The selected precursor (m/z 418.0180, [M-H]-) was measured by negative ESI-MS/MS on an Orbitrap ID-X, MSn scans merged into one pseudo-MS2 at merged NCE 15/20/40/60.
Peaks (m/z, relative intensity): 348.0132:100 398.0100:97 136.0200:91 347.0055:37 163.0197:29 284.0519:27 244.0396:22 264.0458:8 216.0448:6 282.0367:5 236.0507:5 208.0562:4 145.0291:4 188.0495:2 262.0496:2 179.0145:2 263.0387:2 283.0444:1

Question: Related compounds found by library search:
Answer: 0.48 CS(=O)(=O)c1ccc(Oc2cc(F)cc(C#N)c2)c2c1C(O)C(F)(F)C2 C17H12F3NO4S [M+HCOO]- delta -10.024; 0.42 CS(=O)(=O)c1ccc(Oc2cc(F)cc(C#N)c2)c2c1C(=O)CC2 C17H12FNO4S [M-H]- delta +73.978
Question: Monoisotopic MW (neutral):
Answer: 419.0251
Question: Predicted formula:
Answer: C17H10F5NO4S
Question: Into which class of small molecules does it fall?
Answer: Organooxygen compounds / Ethers
Question: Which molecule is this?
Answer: (Rac)-PT2399
Question: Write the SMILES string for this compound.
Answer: N#Cc1cc(F)cc(Oc2ccc(S(=O)(=O)C(F)F)c3c2CC(F)(F)C3O)c1
